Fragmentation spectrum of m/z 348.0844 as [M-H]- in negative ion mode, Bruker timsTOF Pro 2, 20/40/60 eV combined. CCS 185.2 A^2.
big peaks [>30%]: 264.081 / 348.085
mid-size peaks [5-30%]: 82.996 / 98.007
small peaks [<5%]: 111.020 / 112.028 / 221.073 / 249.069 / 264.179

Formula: C16H19N3O2S2
Smiles: Cc1csc(C(NC(=O)C(C)NC(=O)c2cccs2)C2CC2)n1
